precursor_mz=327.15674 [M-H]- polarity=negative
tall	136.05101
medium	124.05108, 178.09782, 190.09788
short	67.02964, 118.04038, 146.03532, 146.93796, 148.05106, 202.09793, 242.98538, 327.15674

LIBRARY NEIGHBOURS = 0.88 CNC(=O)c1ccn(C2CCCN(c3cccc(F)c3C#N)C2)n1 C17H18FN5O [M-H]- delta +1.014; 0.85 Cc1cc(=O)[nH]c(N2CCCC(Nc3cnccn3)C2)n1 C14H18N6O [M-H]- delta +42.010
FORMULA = C16H20N6O2
PRECURSOR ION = C16H19N6O2-
FRAGMENTS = 178.09782 C9H12N3O-, 136.05101 C6H6N3O-, 124.05108 C5H6N3O-
SMILES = n1ccc(N2CCCC(n3ccc(C(=O)NC)n3)C2)c(C(N)=O)c1
INSTRUMENT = Orbitrap ID-X
COLLISION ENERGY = NCE 20
